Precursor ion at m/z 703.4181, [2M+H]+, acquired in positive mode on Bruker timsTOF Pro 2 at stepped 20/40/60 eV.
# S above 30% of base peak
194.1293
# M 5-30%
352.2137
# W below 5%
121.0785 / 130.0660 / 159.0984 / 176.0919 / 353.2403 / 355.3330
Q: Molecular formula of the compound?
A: C20H25N5O
Q: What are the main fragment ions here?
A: 352.2137 C20H26N5O+, 194.1293 C10H16N3O+
Q: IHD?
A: 11
Q: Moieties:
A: lactam; secondary amine; nitrile; benzene ring; pyrazole
Q: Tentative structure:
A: CC(NCC1CCC(=O)N(C)C1c1cnn(C)c1)c1cccc(C#N)c1
Q: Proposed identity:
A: 3-[1-({[(2S,3R)-1-methyl-2-(1-methyl-1H-pyrazol-4-yl)-6-oxopiperidin-3-yl]methyl}amino)ethyl]benzonitrile
